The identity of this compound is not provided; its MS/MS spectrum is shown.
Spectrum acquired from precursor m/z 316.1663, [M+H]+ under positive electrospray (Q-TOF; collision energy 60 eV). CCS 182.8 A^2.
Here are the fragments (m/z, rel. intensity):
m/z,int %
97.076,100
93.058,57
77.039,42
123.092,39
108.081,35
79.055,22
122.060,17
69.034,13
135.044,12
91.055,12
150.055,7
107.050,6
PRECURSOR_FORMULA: C17H22N3O3+. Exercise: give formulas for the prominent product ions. 123.092 C7H11N2+, 108.081 C7H10N+, 97.076 C5H9N2+, 93.058 C6H7N+, 77.039 C6H5+. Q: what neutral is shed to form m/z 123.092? C10H11NO3. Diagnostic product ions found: 77.039 = phenyl. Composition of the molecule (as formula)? C17H21N3O3. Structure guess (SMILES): Cc1cc(C)n(C(C)CC(=O)Nc2ccc(C(=O)O)c(C)c2)n1. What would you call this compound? 4-[3-(3,5-dimethyl-1H-pyrazol-1-yl)butanamido]-2-methylbenzoic acid.
